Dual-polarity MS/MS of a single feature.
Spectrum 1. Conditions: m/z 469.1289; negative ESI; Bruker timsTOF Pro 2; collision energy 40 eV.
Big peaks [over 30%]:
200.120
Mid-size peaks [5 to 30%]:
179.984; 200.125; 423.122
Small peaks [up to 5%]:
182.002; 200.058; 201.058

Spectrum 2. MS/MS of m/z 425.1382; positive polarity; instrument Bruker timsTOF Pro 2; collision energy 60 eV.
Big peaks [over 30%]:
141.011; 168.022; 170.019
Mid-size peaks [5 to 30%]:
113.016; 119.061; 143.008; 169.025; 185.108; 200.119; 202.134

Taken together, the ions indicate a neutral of 424.1307 from 469.1289 as [M+HCOO]-, 424.1309 from 425.1382 as [M+H]+.
Q: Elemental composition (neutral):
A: C22H21ClN4O3
Q: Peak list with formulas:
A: from the [M+H]+ precursor, 202.134 C12H16N3+, 185.108 C12H13N2+, 168.022 C8H7ClNO+, 141.011 C7H6ClO+, 113.016 C6H6Cl+
Q: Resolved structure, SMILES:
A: O=C(CN1C(=O)COc2ccc(Cl)cc21)N1CCC(c2nc3ccccc3[nH]2)CC1
